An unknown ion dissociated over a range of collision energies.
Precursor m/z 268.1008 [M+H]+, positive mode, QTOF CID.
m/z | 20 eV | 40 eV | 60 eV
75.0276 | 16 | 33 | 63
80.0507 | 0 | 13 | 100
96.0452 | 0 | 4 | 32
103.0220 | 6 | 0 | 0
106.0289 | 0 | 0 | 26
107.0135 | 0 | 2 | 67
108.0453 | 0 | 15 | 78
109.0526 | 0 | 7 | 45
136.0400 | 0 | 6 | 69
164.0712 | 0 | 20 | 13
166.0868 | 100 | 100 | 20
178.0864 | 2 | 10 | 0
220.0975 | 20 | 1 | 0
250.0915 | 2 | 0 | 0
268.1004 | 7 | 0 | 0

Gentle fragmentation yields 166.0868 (C9H12NO2+) as the main ion, while stronger fragmentation makes 80.0507 (C5H6N+) the main ion.
{"formula": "C13H17NO3S", "smiles": "CSCCC(=O)Nc1ccc2c(c1)OCCCO2"}
